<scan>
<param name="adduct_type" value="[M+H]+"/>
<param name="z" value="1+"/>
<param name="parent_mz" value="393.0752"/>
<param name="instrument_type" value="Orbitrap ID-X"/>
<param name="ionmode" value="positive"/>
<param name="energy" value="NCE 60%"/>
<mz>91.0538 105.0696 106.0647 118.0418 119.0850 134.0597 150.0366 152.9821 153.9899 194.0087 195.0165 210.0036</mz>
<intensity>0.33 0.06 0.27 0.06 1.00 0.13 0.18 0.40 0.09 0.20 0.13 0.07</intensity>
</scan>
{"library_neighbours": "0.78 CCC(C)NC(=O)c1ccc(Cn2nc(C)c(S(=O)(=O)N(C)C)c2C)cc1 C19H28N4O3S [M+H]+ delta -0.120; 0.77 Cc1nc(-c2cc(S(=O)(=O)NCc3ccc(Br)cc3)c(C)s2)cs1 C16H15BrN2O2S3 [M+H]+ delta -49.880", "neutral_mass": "392.0687", "formula": "C18H20N2O2S3", "fragments": "194.0087 C9H8NS2+; 119.0850 C9H11+; 91.0538 C7H7+", "diagnostic_ions": "91.0538 = benzyl/tropylium", "class": "Benzene and substituted derivatives / Xylenes", "smiles": "Cc1ccc(C)c(CNS(=O)(=O)c2cc(-c3csc(C)n3)sc2C)c1"}
